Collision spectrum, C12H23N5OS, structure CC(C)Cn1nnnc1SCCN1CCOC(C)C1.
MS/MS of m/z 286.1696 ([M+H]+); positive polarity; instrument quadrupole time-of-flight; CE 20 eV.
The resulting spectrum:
Abundant (over 30%): 114.092, 128.108, 160.080, 286.171. Less abundant (5 to 30%): 100.077. Low abundance (up to 5%): 258.164.
CCS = 165.4
